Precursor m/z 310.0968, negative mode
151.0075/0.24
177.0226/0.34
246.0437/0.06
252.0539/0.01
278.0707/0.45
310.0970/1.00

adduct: [M-H]-
formula: C14H18ClN3O3
fragments: 278.0707 C13H13ClN3O2-, 246.0437 C12H9ClN3O-, 151.0075 C7H4ClN2-
smiles: COCCN(CCOC)C(=O)c1n[nH]c2ccc(Cl)cc12
instrument: Bruker timsTOF Pro 2
collision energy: 20 eV
ccs: 173.6
